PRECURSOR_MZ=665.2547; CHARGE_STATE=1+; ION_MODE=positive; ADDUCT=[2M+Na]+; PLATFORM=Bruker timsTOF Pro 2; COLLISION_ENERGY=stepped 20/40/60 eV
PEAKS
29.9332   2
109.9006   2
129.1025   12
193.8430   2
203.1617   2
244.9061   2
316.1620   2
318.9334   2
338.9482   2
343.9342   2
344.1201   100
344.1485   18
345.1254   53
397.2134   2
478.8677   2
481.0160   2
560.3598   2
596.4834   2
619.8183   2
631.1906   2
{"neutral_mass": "321.1325", "formula": "C15H19N3O5", "groups": "carboxylic acid; amide; pyrrolidine; pyrimidine", "smiles": "C(C(=O)N1C(C(=O)O)CC2CCCCC21)n1ccc(=O)[nH]c1=O"}
